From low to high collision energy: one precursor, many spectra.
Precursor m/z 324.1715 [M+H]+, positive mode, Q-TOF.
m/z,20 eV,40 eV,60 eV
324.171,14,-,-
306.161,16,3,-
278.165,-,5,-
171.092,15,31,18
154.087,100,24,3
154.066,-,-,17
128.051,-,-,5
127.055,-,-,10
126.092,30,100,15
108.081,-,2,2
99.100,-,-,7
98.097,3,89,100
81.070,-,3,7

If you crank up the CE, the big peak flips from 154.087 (C8H12NO2+) to 98.097 (C6H12N+).
Q: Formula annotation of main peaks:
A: 306.161 C19H20N3O+; 171.092 C11H11N2+; 154.087 C8H12NO2+; 154.066 C11H8N+; 126.092 C7H12NO+; 98.097 C6H12N+
Q: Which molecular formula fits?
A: C19H21N3O2
Q: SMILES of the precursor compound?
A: O=C(CN1CCCCCC1=O)Nc1ccc(-c2ccccc2)cn1
